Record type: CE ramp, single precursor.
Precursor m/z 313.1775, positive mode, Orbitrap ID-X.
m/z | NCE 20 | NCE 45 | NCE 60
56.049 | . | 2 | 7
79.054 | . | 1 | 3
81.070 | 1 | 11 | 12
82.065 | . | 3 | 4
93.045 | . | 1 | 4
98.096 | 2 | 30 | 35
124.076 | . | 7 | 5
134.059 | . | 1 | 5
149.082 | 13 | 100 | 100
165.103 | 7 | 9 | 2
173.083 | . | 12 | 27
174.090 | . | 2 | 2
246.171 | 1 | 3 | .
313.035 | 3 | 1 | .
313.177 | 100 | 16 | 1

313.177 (C16H21N6O+) rules the low-energy spectrum, and 149.082 (C7H9N4+) rules the high-energy one.
adduct: [M+H]+
fragments: 173.083 C9H9N4+; 149.082 C7H9N4+; 98.096 C6H12N+; 81.070 C6H9+
formula: C16H20N6O
smiles: CC1CCN(C(=O)CC#N)CC1N(C)c1ncnc2[nH]ccc12
name: Tofacitinib
